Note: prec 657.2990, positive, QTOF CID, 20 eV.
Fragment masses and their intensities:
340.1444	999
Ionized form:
[2M+Na]+
Which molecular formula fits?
C17H20FN3O2
